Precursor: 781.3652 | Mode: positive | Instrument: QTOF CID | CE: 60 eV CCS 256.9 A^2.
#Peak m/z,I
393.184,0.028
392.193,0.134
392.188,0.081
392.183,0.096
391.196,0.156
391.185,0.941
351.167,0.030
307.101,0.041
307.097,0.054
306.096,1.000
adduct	[2M+H]+
formula	C19H21F3N6
groups	tertiary amine, benzene ring, piperidine, trifluoromethyl
name	N-({4-[(piperidin-1-yl)methyl]phenyl}methyl)-3-(trifluoromethyl)-[1,2,4]triazolo[4,3-b]pyridazin-6-amine
smiles	FC(F)(F)c1nnc2ccc(NCc3ccc(CN4CCCCC4)cc3)nn12
